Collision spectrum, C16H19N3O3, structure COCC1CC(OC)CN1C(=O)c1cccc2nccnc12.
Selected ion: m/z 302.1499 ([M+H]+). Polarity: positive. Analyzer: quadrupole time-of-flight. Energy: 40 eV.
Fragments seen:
102.035 6 C7H4N+
129.045 61 C8H5N2+
147.056 4
157.040 100 C9H5N2O+
CCS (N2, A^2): 167.1
